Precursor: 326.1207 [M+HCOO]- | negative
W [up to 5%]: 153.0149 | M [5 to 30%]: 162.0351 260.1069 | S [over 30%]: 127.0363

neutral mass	281.1227
candidate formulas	C15H17F2NO2 (-0.8 ppm), C11H24NO3PS (+3.7 ppm), C10H17F6NO (+3.8 ppm), C10H20FN3O3S (+5.5 ppm), C13H16F5N (+7.8 ppm); 20 CHNOPSFCl formulas within 10 ppm
formula	C15H17F2NO2
precursor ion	C16H18F2NO4-
fragments	260.1069 C15H15FNO2-, 127.0363 C7H5F2-
smiles	O=C(Cc1cccc(F)c1F)NC1CC12CCOCC2
instrument	Bruker timsTOF Pro 2
collision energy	40 eV
ccs	172.5
